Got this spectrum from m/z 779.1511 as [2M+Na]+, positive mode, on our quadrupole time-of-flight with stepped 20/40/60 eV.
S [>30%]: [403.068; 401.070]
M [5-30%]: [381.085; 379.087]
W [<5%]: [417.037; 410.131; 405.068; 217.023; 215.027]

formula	C18H19ClN2O3S
